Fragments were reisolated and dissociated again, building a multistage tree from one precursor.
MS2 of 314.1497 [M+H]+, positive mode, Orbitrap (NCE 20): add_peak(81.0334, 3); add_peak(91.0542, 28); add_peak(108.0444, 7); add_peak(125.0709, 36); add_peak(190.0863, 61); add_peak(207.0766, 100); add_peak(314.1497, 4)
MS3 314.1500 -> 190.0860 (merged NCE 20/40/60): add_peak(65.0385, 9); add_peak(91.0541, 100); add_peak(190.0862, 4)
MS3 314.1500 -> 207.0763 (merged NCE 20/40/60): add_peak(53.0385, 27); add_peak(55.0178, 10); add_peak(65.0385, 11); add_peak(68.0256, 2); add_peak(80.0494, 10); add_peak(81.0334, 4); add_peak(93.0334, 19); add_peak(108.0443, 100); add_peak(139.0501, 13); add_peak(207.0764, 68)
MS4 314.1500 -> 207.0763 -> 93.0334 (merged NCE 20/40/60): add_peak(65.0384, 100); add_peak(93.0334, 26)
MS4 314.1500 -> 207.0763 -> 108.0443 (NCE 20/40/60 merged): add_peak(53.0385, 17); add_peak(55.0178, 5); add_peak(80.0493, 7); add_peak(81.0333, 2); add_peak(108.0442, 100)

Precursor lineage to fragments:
C17H20N3O3+ -(C6H8N2O)-> C11H12NO2+
C17H20N3O3+ -(C7H9N)-> C10H11N2O3+ -(C4H6N2O2)-> C6H5O+
C17H20N3O3+ -(C7H9N)-> C10H11N2O3+ -(C4H5NO2)-> C6H6NO+
Question: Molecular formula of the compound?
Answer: C17H19N3O3
Question: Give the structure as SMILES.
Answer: CC(=NNC(=O)CCC(=O)NCc1ccccc1)c1ccco1
